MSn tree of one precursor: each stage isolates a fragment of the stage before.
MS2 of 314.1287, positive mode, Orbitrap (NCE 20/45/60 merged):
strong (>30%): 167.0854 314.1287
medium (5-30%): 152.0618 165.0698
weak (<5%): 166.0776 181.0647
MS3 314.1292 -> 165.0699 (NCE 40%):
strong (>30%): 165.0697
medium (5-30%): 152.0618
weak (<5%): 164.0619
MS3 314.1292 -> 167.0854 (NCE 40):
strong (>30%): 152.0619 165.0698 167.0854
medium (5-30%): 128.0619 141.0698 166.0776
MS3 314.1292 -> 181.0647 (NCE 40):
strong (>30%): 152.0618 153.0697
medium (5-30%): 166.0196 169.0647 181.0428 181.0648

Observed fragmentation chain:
C20H16N3O+ -(C7H7N3O)-> C13H9+
C20H16N3O+ -(C7H5N3O)-> C13H11+
C20H16N3O+ -(C7H7N3)-> C13H9O+
Adduct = [M+H]+
Formula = C20H15N3O
Smiles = O=C(Cn1nnc2ccccc21)c1ccc(-c2ccccc2)cc1
